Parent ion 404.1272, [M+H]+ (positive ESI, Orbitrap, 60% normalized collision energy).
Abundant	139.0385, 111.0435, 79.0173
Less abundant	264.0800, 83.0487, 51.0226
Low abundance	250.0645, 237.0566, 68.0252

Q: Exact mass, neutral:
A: 403.1202
Q: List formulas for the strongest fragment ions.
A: 264.0800 C12H14N3O2S+, 139.0385 C7H7O3+, 111.0435 C6H7O2+, 83.0487 C5H7O+, 79.0173 C5H3O+, 51.0226 C4H3+
Q: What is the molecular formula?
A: C19H21N3O5S
Q: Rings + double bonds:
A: 11
Q: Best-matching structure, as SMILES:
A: CCCc1cnc2c(c1SCc1ccc(C(=O)OC)o1)c(=O)n(C)c(=O)n2C
